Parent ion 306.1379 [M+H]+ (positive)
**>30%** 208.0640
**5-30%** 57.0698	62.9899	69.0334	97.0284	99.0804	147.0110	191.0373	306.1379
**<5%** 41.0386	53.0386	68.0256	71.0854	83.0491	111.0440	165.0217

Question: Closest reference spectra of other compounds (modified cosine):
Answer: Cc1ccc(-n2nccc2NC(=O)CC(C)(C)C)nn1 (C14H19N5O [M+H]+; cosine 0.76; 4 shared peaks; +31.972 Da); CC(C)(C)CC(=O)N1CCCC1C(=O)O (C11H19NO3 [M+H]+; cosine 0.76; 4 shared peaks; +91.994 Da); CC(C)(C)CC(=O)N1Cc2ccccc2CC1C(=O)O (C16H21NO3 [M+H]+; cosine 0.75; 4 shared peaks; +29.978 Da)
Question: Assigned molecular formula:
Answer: C13H23NO5S
Question: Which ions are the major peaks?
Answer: 208.0640 C7H14NO4S+, 97.0284 C5H5O2+, 57.0698 C4H9+
Question: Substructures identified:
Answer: ester; amide; sulfone; methoxy
Question: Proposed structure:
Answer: COC(=O)C1(CNC(=O)CC(C)(C)C)CC1S(C)(=O)=O
Question: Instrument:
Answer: Orbitrap ID-X, MSn scans merged into one pseudo-MS2
Question: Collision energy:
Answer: merged NCE 20/30/40/60
